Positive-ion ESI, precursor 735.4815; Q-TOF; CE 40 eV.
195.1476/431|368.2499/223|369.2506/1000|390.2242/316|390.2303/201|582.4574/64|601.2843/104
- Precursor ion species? [2M+H]+
- Formula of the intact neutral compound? C21H29N5O
- What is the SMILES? Cc1c(CC(=O)N2CCCC3(CCN(C)CC3)C2)nnn1-c1ccccc1
